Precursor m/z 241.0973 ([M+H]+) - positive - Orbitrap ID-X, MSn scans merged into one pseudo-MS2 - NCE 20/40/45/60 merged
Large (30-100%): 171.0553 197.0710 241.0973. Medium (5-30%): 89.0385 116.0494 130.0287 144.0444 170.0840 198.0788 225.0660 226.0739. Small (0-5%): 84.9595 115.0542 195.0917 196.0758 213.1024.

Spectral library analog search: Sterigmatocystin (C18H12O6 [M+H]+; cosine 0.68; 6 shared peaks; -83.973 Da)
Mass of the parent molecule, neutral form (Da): 240.0899
Candidate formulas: C6H14ClFN6O (-0.6 ppm), C14H12N2O2 (+0.6 ppm), C11H16ClF3 (+3.2 ppm), C6H16N4O4S (+3.3 ppm); 9 CHNOPSFCl formulas within 5 ppm
Which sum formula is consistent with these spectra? C14H12N2O2
Resolved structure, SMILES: CC(C)c1nc2c([nH]1)C(=O)C(=O)c1ccccc1-2
